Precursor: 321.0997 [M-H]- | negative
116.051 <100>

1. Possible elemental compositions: C17H14N4O3 (+1.2 ppm), C15H19N2O4P (-3.9 ppm), C9H19ClN8OS (-6.6 ppm), C17H14F4N2 (-7.2 ppm), C11H19ClN4O5 (+8.0 ppm); 62 CHNOPSFCl formulas within 10 ppm
2. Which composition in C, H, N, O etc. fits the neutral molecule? C17H14N4O3
3. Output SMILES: COC(=O)c1cc(C(=O)Nc2ccncc2)n(-c2ccccc2)n1
4. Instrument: Bruker timsTOF Pro 2
5. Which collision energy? 40 eV
6. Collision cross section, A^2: 180.8
